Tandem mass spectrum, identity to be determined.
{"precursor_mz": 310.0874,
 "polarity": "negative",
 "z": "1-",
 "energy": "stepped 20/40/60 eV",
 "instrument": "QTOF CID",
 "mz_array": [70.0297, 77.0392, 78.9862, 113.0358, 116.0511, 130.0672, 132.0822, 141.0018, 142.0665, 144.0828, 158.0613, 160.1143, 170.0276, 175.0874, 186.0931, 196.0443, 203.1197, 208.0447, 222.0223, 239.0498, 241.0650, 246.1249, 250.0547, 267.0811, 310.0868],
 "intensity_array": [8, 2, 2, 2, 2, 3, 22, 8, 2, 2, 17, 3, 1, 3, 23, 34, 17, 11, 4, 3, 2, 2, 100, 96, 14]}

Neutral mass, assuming [M-H]-: 310.0874 + 1.0073 = 311.0947 Da.
For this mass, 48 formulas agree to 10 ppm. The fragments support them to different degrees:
C12H15FN5O2P -0.2 ppm, 97%
C11H11F2N7O2 +1.4 ppm, 90%
C13H17N3O4S +2.2 ppm, 100%
In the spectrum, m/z 246.1249 is attributed to C13H16N3O2- from C13H17N3O4S, which C12H15FN5O2P cannot reproduce.
The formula C13H17N3O4S best accounts for the observed fragments, at +2.2 ppm and RDBE 7.
How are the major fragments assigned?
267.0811 C12H15N2O3S-, loss of isocyanic acid (CHNO)
250.0547 C12H12NO3S-, loss of CH4N2O
208.0447 C10H10NO2S-, loss of C3H6N2O2
203.1197 C12H15N2O-, loss of CHNO3S
196.0443 C9H10NO2S-, loss of C4H6N2O2
186.0931 C12H12NO-, loss of CH4N2O3S
158.0613 C10H8NO-, loss of C3H8N2O3S
132.0822 C9H10N-, loss of C4H6N2O4S
70.0297 C3H4NO-, loss of C10H12N2O3S
Pieces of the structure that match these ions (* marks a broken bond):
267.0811 *NC(=O)CCN1CCS(=O)(=O)c2ccccc2C1
250.0547 *C(=O)CCN1CCS(=O)(=O)c2ccccc2C1
208.0447 *CN1CCS(=O)(=O)c2ccccc2C1
196.0443 *N1CCS(=O)(=O)c2ccccc2C1
The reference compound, NC(=O)NC(=O)CCN1CCS(=O)(=O)c2ccccc2C1, has the formula C13H17N3O4S.
Be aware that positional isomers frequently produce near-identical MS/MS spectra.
